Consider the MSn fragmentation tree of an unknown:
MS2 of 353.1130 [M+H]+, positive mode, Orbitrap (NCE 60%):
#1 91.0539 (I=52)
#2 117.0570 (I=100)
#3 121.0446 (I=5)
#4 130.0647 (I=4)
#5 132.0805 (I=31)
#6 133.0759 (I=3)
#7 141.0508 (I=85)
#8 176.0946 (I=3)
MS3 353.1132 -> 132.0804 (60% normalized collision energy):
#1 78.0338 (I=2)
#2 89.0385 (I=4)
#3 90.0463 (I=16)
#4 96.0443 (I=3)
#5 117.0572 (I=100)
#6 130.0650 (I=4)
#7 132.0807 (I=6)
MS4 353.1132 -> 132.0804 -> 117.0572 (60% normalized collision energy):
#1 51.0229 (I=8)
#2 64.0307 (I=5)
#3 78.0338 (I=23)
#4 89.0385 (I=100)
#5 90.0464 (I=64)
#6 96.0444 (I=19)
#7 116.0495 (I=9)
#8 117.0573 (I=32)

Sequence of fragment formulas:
C17H19F2N2O2S+ -(C8H9F2NO2S)-> C9H10N+ -(CH3)-> C8H7N+
{"formula": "C17H18F2N2O2S", "smiles": "O=S(=O)(Cc1ccc(C(F)F)cc1)NCC1(c2ccccn2)CC1", "name": "1-[4-(difluoromethyl)phenyl]-N-{[1-(pyridin-2-yl)cyclopropyl]methyl}methanesulfonamide"}
